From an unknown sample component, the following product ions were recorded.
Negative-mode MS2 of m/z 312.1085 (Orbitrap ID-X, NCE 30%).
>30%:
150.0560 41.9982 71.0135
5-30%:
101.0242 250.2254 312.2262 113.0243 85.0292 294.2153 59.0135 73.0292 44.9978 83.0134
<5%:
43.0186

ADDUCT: [M-H]-
NEUTRAL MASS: 313.1162
NEUTRAL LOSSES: C6H10O5 (an anhydrohexose) to 150.0560
DIAGNOSTIC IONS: 113.0243 = hexuronic-acid or hexose ring fragment; 59.0135 = acetate or sugar cross-ring ion; 41.9982 = cyanate
FORMULA: C14H19NO7
SMILES: O1C(CO)C(O)C(O)C(O)C1OC(C(N)=O)c1ccccc1
